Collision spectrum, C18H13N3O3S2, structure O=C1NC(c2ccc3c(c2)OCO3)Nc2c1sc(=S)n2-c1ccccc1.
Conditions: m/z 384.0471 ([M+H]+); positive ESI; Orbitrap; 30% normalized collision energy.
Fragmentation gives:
<pre>
150.0549 (85%)
176.0343 (8%)
234.9995 (61%)
253.0104 (2%)
339.0252 (3%)
367.0201 (100%)
384.0456 (3%)
</pre>
